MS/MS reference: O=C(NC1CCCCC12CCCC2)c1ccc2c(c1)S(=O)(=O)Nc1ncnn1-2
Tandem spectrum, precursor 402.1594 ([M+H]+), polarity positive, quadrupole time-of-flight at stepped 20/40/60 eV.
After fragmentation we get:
strong (30-100%)	249.0084 266.0359 402.1603
medium (5-30%)	81.0702 95.0859 130.0408 137.1330
weak (0-5%)	79.0545 132.0565 157.0516 159.0670 175.0621
